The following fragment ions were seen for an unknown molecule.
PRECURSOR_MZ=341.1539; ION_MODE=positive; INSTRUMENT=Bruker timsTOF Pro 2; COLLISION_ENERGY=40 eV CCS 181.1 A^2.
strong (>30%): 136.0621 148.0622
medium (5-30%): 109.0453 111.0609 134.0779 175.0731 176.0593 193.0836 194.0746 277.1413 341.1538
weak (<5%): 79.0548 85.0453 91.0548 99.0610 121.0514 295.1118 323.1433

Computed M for [M+H]+: 341.1539 - 1.0073 = 340.1466
Within 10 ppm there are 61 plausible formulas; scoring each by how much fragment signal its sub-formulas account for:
C15H22FN4O2P +0.5 ppm, 98%
C14H18F2N6O2 +2.0 ppm, 100%
C12H23F2N4O3P -2.8 ppm, 99%
C14H21FN6OS -4.5 ppm, 98%
Top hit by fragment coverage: C14H18F2N6O2 [+2.0 ppm, RDBE 8]
The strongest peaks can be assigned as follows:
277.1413 C12H17N6O2+, loss of C2H2F2
193.0836 C7H9N6O+, loss of C7H10F2O
175.0731 C7H7N6+, loss of C7H12F2O2
148.0622 C6H6N5+, loss of C8H13F2NO2
136.0621 C5H6N5+, loss of C9H13F2NO2; protonated adenine
111.0609 C7H8F+, loss of C7H11FN6O2
109.0453 C7H6F+, loss of C7H13FN6O2
Structural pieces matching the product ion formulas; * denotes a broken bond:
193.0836 *NC(=O)Cn1cnc2c(N)ncnc21
148.0622 *Cn1cnc2c(N)ncnc21
136.0621 *n1cnc2c(N)ncnc21
The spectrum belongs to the C14H18F2N6O2 compound Nc1ncnc2c1ncn2CC(=O)NC(CCO)C1CC(F)(F)C1.
